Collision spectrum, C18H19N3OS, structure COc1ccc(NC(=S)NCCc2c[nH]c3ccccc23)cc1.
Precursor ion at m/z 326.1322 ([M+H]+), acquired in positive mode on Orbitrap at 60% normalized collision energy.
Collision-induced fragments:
144.080 -> 100.0 C10H10N+, 117.069 -> 10.6, 143.072 -> 6.4 C10H9N+, 124.075 -> 4.7 C7H10NO+, 166.032 -> 3.6 C8H8NOS+, 108.057 -> 3.1, 155.060 -> 2.4
